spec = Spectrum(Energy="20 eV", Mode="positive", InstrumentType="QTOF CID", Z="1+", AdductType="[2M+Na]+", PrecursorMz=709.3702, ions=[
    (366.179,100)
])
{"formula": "C19H25N3O3", "precursor_ion": "C38H50N6NaO6+"}
